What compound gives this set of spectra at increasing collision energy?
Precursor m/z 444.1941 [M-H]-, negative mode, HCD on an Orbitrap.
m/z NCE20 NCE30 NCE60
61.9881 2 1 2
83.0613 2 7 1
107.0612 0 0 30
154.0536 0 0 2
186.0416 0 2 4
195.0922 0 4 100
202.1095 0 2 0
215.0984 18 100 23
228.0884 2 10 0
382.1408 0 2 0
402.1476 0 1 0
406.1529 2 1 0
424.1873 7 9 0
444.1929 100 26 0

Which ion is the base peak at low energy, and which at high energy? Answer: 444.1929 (C24H23FN7O-) and 195.0922 (C13H11N2-), respectively.
Peak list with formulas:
228.0884 C11H10N5O-; 215.0984 C13H12FN2-; 195.0922 C13H11N2-; 107.0612 C6H7N2-
What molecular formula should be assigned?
C24H24FN7O
Class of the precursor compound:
Organoheterocyclic compounds > Azoles > Imidazoles
Structure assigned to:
Selonsertib
Structure, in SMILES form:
Cc1cc(F)c(C(=O)Nc2cccc(-c3nncn3C(C)C)n2)cc1-n1cnc(C2CC2)c1
